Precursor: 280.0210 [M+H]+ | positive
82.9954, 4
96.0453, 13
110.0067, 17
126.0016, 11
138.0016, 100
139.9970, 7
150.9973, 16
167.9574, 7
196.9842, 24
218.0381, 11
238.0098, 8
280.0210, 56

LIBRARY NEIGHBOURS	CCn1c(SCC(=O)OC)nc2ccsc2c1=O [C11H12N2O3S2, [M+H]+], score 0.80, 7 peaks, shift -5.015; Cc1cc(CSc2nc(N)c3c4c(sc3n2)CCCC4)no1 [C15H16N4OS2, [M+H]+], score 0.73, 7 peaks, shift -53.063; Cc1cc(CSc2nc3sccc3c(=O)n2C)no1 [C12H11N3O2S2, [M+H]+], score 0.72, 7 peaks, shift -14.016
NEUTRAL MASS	279.0136
FORMULA	C11H9N3O2S2
PRECURSOR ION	C11H10N3O2S2+
FRAGMENTS	196.9842 C7H5N2OS2+; 150.9973 C6H3N2OS+; 126.0016 C5H4NOS+; 110.0067 C5H4NS+; 96.0453 C5H6NO+
SMILES	Cc1cc(CSc2nc3sccc3c(=O)[nH]2)no1
INSTRUMENT	Bruker timsTOF Pro 2
COLLISION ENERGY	20/40/60 eV combined
CCS	154.6
